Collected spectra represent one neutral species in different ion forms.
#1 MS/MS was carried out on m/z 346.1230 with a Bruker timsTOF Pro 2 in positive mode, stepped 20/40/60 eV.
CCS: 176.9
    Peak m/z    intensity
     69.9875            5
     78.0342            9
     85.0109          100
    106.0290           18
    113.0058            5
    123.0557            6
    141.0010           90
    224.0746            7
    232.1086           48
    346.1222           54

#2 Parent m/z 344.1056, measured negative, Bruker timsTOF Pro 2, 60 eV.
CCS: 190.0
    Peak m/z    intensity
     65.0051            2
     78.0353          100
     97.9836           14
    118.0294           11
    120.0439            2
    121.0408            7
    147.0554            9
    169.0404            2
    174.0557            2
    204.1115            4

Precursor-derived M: 345.1157 from 346.1230 as [M+H]+; 345.1129 from 344.1056 as [M-H]-.
Q: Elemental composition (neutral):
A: C17H19N3O3S
Q: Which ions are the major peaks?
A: from the [M-H]- precursor, 147.0554 C8H7N2O-; 121.0408 C6H5N2O-; 118.0294 C7H4NO-; 78.0353 C5H4N-
Q: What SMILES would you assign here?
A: CSc1ccc(C(=O)N2CCC(NC(=O)c3cccnc3)CC2)o1
Q: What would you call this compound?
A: N-{1-[5-(methylsulfanyl)furan-2-carbonyl]piperidin-4-yl}pyridine-3-carboxamide
